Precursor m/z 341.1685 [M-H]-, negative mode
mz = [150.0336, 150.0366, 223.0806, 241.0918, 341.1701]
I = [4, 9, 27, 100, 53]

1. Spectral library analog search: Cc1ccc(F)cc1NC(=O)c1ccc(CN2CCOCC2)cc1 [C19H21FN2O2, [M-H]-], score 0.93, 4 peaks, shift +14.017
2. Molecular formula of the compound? C20H23FN2O2
3. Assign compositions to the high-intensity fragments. 241.0918 C15H12FNO-, 223.0806 C15H10FN-, 150.0366 C8H5FNO-
4. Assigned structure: Cc1ccc(F)cc1NC(=O)c1ccc(CN2CCOC(C)C2)cc1
5. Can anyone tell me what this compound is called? N-(5-fluoro-2-methylphenyl)-4-[(2-methylmorpholin-4-yl)methyl]benzamide
6. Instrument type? Bruker timsTOF Pro 2
7. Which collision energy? 40 eV
8. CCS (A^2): 193.2
